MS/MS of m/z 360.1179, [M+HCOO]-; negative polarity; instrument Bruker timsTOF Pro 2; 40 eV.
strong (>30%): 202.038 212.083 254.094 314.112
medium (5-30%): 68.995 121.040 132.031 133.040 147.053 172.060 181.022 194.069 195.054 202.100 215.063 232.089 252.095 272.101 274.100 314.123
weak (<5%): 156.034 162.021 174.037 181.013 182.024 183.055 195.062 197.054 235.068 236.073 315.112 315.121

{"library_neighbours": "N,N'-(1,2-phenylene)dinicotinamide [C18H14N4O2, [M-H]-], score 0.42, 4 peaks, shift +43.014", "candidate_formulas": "C14H16F3N3O2 (+0.7 ppm), C11H17F4N3O3 (-2.9 ppm), C14H22ClN3OS (+7.9 ppm), C12H15F6N3 (+8.5 ppm), C9H17N9O2S (-9.2 ppm); 43 CHNOPSFCl formulas within 10 ppm", "formula": "C14H16F3N3O2", "rdbe": "7", "smiles": "CC(=O)NC1CCC(C(F)(F)F)N(C(=O)c2cccnc2)C1"}
